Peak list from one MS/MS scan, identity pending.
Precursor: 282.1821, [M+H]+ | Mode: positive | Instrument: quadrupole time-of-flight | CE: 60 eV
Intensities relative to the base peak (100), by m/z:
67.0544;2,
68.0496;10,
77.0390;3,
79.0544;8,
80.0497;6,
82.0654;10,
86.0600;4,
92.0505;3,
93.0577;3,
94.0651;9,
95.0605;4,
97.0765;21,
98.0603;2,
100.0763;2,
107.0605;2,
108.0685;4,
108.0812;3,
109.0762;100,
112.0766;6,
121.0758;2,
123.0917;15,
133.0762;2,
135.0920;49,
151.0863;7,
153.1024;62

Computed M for [M+H]+: 282.1821 - 1.0073 = 281.1748
formula_candidates=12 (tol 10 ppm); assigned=C14H23N3O3; error=+3.1 ppm; rdbe=5
Given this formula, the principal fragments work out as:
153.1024 C8H13N2O+, loss of C6H11NO2
135.0920 C8H11N2+, loss of C6H13NO3
123.0917 C7H11N2+, loss of C7H13NO3
109.0762 C6H9N2+, loss of C8H15NO3
97.0765 C5H9N2+, loss of C9H15NO3
82.0654 C5H8N+, loss of C9H16N2O3
68.0496 C4H6N+, loss of C10H18N2O3
Here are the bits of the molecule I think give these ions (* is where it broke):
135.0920 *CC(*)Cn1nc(C)cc1C
123.0917 *C(*)Cn1nc(C)cc1C
109.0762 *Cn1nc(C)cc1C
97.0765 *n1nc(C)cc1C
Candidate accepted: CCOCC(=O)N1CCOC(Cn2nc(C)cc2C)C1, C14H23N3O3.
